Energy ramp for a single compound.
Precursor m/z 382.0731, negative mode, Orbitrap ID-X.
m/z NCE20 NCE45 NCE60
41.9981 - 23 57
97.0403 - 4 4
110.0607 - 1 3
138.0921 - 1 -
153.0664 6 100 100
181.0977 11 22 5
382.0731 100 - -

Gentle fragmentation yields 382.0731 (C17H18Cl2N3O3-) as the main ion, while stronger fragmentation makes 153.0664 (C7H9N2O2-) the main ion.
Ionization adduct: [M-H]-. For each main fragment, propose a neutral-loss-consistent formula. 181.0977 C9H13N2O2-, 153.0664 C7H9N2O2-, 41.9981 CNO-. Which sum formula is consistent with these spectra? C17H19Cl2N3O3. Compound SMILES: CC(C(=O)NCc1ccc(Cl)cc1Cl)N1C(=O)NC2(CCCC2)C1=O.
